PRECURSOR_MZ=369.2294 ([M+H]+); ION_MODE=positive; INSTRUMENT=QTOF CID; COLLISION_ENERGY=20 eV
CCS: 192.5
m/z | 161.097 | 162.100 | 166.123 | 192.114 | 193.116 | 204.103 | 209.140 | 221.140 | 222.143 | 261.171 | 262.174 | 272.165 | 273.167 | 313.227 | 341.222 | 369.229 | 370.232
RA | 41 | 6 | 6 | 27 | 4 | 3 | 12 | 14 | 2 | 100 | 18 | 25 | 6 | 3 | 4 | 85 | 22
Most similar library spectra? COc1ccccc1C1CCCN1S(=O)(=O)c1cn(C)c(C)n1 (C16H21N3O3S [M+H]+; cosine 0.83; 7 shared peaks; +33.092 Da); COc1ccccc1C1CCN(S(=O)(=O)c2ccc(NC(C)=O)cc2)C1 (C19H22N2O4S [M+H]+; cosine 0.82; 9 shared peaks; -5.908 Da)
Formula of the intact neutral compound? C21H28N4O2
What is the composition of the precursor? C21H29N4O2+
Note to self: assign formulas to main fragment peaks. 261.171 C14H21N4O+; 221.140 C11H17N4O+; 209.140 C10H17N4O+; 192.114 C10H14N3O+; 161.097 C11H13O+
The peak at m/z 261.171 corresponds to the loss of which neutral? C7H8O
Deduced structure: COc1ccccc1C1CCCN1C(=O)c1nnn(CC2CCCC2)c1C
